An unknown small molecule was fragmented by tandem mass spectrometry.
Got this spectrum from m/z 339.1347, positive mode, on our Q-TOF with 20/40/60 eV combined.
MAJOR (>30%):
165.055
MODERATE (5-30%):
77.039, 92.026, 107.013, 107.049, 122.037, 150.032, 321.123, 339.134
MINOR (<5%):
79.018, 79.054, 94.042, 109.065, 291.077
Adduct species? [M+H]+. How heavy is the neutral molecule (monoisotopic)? 338.1267. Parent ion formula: C19H19N2O4+. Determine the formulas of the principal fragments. 165.055 C9H9O3+; 122.037 C7H6O2+; 77.039 C6H5+. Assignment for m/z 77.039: C6H5+. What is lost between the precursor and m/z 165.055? C10H10N2O. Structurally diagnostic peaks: 77.039 = phenyl. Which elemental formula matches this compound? C19H18N2O4. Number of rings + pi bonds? 12. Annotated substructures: amide; methoxy; benzene ring; pyridine. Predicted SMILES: COc1ccc(OC)c(C(=O)Nc2cccc3c(OC)ccnc23)c1.
